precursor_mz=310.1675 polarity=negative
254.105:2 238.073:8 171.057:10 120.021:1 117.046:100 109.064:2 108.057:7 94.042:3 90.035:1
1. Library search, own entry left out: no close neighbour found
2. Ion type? [M-H]-
3. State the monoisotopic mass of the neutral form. 311.1746
4. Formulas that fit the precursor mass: C17H21N5O (+0.5 ppm), C14H30FNOS2 (-1.6 ppm), C17H29NS2 (+2.0 ppm), C9H25N7O3S (+2.6 ppm); 20 CHNOPSFCl formulas within 10 ppm
5. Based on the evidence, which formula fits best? C17H21N5O
6. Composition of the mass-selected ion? C17H20N5O-
7. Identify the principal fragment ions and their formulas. 238.073 C12H8N5O-; 171.057 C10H7N2O-; 117.046 C7H5N2-; 108.057 C5H6N3-
8. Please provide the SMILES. CC(Nc1cnn(C(C)(C)C)c1)C(=O)Nc1cccc(C#N)c1
9. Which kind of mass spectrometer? Bruker timsTOF Pro 2
10. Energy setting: 40 eV
11. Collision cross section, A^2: 183.1
